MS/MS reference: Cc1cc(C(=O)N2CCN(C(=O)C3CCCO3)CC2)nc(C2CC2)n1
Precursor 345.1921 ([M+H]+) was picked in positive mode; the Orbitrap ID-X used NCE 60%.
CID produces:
71.0489 100 C4H7O+
204.1132 40 C11H14N3O+
133.0758 31 C8H9N2+
141.0697 6
43.0542 6 C3H7+
41.0385 6 C3H5+
160.0868 6 C9H10N3+
229.1448 5 C13H17N4+
